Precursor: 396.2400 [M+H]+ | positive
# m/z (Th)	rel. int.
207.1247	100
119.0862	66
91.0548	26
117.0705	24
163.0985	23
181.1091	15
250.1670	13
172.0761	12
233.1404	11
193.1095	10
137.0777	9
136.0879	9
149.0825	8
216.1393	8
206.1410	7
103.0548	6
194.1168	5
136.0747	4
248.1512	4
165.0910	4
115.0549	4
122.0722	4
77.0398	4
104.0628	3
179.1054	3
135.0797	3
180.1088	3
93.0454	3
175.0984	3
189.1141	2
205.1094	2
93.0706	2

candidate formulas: C22H29N5O2 (+1.5 ppm), C20H34N3O3P (-2.7 ppm), C15H34N5O5P (+7.5 ppm), C17H27F2N9 (-7.7 ppm); 36 CHNOPSFCl formulas within 10 ppm
formula: C22H29N5O2
precursor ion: C22H30N5O2+
fragments: 250.1670 C12H20N5O+, 207.1247 C10H15N4O+, 181.1091 C8H13N4O+, 172.0761 C11H10NO+, 163.0985 C8H11N4+, 119.0862 C9H11+, 117.0705 C9H9+, 91.0548 C7H7+
smiles: c1cccc(CC(=O)N2CCN(c3cc(N4CCOCC4)ncn3)CC2)c1CC
instrument: Bruker timsTOF Pro 2
collision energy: 60 eV
ccs: 195.2
